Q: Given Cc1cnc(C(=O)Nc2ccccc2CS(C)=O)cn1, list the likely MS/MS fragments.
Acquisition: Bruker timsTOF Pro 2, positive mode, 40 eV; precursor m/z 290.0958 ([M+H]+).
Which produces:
Strong | 93.046	107.061	198.103
Medium | 80.050	121.041	144.081	226.098	226.102
